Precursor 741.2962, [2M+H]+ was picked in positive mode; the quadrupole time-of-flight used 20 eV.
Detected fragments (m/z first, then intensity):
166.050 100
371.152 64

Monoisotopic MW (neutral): 370.1441. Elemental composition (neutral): C19H19FN4O3. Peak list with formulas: 371.152 C19H20FN4O3+, 166.050 C8H8NO3+. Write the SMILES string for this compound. c1(C)cc(O)cc(=O)n1CC(=O)N1CCN(c2ccc(C#N)cc2F)CC1.
